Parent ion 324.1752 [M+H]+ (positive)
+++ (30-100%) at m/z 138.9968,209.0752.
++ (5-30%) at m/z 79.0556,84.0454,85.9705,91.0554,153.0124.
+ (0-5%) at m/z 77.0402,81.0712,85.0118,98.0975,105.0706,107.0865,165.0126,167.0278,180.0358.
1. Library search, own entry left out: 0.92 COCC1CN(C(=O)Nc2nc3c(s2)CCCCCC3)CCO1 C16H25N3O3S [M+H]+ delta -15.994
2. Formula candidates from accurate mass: C24H21N (+1.6 ppm), C16H25N3O2S (+3.6 ppm), C13H29N3O2S2 (-6.8 ppm), C13H21N7O3 (-8.2 ppm), C21H25NS (-8.8 ppm); 27 CHNOPSFCl formulas within 10 ppm
3. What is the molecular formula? C16H25N3O2S
4. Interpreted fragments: 209.0752 C10H13N2OS+, 153.0124 C6H5N2OS+, 138.9968 C5H3N2OS+
5. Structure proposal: N1(C(=O)Nc2nc3c(s2)CCCCCC3)CC(C)OC(C)C1
6. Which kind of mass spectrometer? Bruker timsTOF Pro 2
7. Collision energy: 60 eV
